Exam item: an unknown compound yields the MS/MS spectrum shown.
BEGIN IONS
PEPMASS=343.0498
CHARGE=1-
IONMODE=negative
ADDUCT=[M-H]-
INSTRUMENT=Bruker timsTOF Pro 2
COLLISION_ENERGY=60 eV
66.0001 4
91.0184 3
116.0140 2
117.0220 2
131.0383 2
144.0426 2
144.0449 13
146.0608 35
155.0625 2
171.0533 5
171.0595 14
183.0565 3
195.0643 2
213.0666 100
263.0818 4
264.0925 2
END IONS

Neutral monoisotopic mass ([M-H]-): 343.0498 + 1.0073 = 344.0571 Da
121 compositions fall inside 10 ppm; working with C17H13ClN2O4 (+2.0 ppm; RDBE 12).
The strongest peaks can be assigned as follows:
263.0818 C16H11N2O2-, loss of CHClO2
146.0608 C9H8NO-, loss of C8H4ClNO3
144.0449 C9H6NO-, loss of C8H6ClNO3
91.0184 C6H3O-, loss of C11H9ClN2O3
Fragmentation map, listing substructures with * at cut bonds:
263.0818 *c1ccc(NC(=O)c2ccc3c(c2)CCC(=O)N3)cc1*
146.0608 *c1ccc2c(c1)CCC(=O)N2
144.0449 *c1ccc2c(c1)CCC(=O)N2
Conclusion: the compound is O=C1CCc2cc(C(=O)Nc3ccc(Cl)c(C(=O)O)c3)ccc2N1, formula C17H13ClN2O4.
